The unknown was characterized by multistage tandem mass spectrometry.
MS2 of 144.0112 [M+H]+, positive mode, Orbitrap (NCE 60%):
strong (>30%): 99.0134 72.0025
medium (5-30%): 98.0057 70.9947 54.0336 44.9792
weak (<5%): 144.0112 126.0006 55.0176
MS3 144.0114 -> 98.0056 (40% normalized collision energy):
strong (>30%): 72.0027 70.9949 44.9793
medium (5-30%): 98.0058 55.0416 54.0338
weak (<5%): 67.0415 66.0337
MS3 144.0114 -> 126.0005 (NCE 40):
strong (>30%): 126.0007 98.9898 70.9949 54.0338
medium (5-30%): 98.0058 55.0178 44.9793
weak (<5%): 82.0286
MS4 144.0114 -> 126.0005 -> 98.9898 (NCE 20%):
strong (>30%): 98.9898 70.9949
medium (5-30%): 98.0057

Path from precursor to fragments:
C5H6NO2S+ -(CH2O2)-> C4H4NS+
C5H6NO2S+ -(H2O)-> C5H4NOS+ -(CHN)-> C4H3OS+
Q: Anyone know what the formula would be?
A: C5H5NO2S
Q: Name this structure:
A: 2-(Thiazol-5-yl)acetic acid
Q: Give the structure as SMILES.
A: O=C(O)Cc1cncs1
